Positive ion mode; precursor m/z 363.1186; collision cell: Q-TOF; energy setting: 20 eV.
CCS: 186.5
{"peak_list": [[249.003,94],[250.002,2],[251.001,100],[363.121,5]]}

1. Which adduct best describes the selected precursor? [M+H]+
2. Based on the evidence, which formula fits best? C17H23BrN4
3. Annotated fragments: 249.003 C11H10BrN2+
4. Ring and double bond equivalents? 8
5. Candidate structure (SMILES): Cc1nn(-c2ccc(Br)cc2)cc1CN(C)C1CCNCC1
6. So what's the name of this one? N-{[1-(4-bromophenyl)-3-methyl-1H-pyrazol-4-yl]methyl}-N-methylpiperidin-4-amine
